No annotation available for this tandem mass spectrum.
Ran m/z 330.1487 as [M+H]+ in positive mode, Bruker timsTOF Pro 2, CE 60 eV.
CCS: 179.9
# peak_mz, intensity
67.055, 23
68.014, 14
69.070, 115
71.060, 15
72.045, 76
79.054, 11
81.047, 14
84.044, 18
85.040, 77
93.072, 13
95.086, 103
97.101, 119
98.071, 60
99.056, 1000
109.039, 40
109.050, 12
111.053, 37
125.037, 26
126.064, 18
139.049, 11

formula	C14H23N3O4S
smiles	Cc1cc(NC(=O)CN(C)S(=O)(=O)CC2CCCCC2)no1
name	N-(5-methyl-1,2-oxazol-3-yl)-2-(N-methylcyclohexylmethanesulfonamido)acetamide
